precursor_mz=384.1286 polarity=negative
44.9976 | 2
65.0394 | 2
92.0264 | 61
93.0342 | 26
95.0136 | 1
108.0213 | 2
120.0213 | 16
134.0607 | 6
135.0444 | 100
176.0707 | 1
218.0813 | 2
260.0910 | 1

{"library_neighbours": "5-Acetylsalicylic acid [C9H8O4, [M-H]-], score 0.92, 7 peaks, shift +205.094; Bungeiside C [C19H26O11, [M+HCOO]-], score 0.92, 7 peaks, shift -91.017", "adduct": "[M+HCOO]-", "neutral_mass": "339.1318", "formula": "C16H21NO7", "precursor_ion": "C17H22NO9-", "fragments": "135.0444 C8H7O2-; 120.0213 C7H4O2-; 93.0342 C6H5O-; 92.0264 C6H4O-", "rdbe": "7", "smiles": "CC(=O)NC1C(Oc2ccc(C(C)=O)cc2)OC(CO)C(O)C1O", "name": "N-[2-(4-acetylphenoxy)-4,5-dihydroxy-6-(hydroxymethyl)oxan-3-yl]acetamide", "instrument": "Orbitrap ID-X, MSn scans merged into one pseudo-MS2", "collision_energy": "stepped or merged NCE 15/20/40/60"}
